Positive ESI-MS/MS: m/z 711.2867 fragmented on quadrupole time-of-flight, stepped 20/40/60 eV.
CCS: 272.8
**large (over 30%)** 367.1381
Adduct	[2M+Na]+
Formula	C17H20N4O4
